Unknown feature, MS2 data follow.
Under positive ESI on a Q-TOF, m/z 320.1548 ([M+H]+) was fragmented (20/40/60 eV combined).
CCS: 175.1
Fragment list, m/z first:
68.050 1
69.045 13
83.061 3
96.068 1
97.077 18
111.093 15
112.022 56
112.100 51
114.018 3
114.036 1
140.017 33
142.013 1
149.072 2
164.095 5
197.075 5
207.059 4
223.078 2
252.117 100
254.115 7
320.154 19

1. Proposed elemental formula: C15H21N5OS
2. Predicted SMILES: CCc1ncc(C(=O)N2CCN(CC)C(c3ncc[nH]3)C2)s1
